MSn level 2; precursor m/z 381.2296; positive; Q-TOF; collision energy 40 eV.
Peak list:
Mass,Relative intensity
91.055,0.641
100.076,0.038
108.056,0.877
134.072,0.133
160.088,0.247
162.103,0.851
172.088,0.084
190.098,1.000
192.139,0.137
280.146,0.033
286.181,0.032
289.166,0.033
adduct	[M+H]+
neutral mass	380.2212
precursor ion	C22H29N4O2+
fragments	192.139 C12H18NO+; 190.098 C10H12N3O+; 172.088 C10H10N3+; 162.103 C9H12N3+; 160.088 C9H10N3+; 134.072 C7H8N3+; 108.056 C5H6N3+; 91.055 C7H7+
formula	C22H28N4O2
smiles	O=C(C1CCN(c2cnccn2)CC1)N1CCC(COCc2ccccc2)C1
name	2-(4-{3-[(benzyloxy)methyl]pyrrolidine-1-carbonyl}piperidin-1-yl)pyrazine
